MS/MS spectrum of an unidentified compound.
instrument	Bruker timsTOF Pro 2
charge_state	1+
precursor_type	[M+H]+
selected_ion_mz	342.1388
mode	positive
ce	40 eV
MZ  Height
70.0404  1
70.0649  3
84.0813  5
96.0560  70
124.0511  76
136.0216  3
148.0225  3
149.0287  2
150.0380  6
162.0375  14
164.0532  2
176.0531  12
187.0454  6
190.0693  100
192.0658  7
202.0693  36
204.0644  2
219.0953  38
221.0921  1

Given [M+H]+, one obtains M = 342.1388 - 1.0073 = 341.1315 Da.
Of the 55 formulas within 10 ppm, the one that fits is C17H19N5OS (+1.4 ppm, RDBE 11).
My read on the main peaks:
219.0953 C12H15N2S+, loss of C5H5N3O
202.0693 C12H12NS+, loss of C5H8N4O
190.0693 C11H12NS+, loss of C6H8N4O
187.0454 C11H9NS+, loss of C6H11N4O
176.0531 C10H10NS+, loss of C7H10N4O
162.0375 C9H8NS+, loss of C8H12N4O
150.0380 C8H8NS+, loss of C9H12N4O
124.0511 C5H6N3O+, loss of C12H14N2S
96.0560 C4H6N3+, loss of C13H14N2OS
Possible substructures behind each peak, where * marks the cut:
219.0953 *N1CCCC(c2nc3ccccc3s2)C1
202.0693 *CCCC(C*)c1nc2ccccc2s1
150.0380 *C(*)c1nc2ccccc2s1
124.0511 *C(=O)CCc1nnc[nH]1
Compound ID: 1-[3-(1,3-benzothiazol-2-yl)piperidin-1-yl]-3-(4H-1,2,4-triazol-3-yl)propan-1-one; molecular formula C17H19N5OS; SMILES O=C(CCc1nnc[nH]1)N1CCCC(c2nc3ccccc3s2)C1
Stereo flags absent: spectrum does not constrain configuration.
